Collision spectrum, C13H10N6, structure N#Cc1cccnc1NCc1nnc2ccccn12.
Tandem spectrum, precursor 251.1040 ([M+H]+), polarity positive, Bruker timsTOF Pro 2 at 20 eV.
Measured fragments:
strong (>30%): 132.056 [C7H6N3+] 251.105 [C13H11N6+]
medium (5-30%): 120.056 [C6H6N3+] 157.052
weak (<5%): 95.061 [C5H7N2+] 130.041 [C7H4N3+]
